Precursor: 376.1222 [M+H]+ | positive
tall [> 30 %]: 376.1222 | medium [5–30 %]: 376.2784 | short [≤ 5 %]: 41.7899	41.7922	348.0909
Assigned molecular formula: C19H19ClFN3O2. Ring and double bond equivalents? 11. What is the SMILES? CCOc1cc2ncnc(NCc3c(F)cccc3Cl)c2cc1OCC. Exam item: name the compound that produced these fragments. N-(2-chloro-6-fluorobenzyl)-6,7-diethoxyquinazolin-4-amine. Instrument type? Orbitrap ID-X. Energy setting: 20% (normalized).
